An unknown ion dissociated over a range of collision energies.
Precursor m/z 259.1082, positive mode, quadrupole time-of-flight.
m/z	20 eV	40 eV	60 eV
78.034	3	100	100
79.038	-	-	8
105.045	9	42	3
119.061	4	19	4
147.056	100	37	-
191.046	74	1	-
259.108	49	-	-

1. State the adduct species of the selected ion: [M+H]+
2. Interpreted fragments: 191.046 C9H7N2O3+, 147.056 C8H7N2O+, 119.061 C7H7N2+
3. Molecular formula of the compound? C14H14N2O3
4. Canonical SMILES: O=C(OCC1CCC1)c1cnc2ccccn2c1=O
